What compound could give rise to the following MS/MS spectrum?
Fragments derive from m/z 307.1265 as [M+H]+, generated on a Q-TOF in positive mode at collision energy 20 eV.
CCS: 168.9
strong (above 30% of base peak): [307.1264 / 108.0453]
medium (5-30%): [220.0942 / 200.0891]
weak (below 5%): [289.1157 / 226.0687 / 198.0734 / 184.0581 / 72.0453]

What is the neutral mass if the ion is [M+H]+? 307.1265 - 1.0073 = 306.1192 Da.
Taking C16H16F2N2O2 from the 40 candidates at 10 ppm (+4.0 ppm error, RDBE 9).
Main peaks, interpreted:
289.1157 C16H15F2N2O+, loss of water (H2O)
226.0687 C11H10F2NO2+, loss of C5H7N
200.0891 C10H12F2NO+, loss of C6H5NO
Product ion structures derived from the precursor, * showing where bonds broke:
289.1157 *CCN(CC(*)c1ccc(F)cc1F)C(=O)c1cc[nH]c1C
226.0687 *C(=O)N1CCOC(c2ccc(F)cc2F)C1
200.0891 *N1CCOC(c2ccc(F)cc2F)C1
Identified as Cc1[nH]ccc1C(=O)N1CCOC(c2ccc(F)cc2F)C1 (molecular formula C16H16F2N2O2).
